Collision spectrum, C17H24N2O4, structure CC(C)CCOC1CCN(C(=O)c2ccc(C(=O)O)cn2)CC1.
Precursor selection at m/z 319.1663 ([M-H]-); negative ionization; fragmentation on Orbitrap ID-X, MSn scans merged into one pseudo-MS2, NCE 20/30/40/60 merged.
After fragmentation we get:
[122.024,100](C6H4NO2-)  [187.087,94](C11H11N2O-)  [319.166,91](C17H23N2O4-)  [87.081,57](C5H11O-)  [85.065,34](C5H9O-)  [76.019,23](C5H2N-)  [78.035,18](C5H4N-)  [157.077,6](C10H9N2-)
